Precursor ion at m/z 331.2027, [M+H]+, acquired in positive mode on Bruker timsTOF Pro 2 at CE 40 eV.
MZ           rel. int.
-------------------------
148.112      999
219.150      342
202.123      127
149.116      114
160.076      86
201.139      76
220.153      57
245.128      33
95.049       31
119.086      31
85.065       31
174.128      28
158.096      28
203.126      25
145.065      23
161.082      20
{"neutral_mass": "330.1943", "precursor_ion": "C19H27N2O3+", "formula": "C19H26N2O3", "rdbe": "8", "groups": "amide, lactam, alcohol, benzene ring", "smiles": "Cc1cc(C)c(N2CCC(NC(=O)C3(O)CCCC3)C2=O)c(C)c1"}
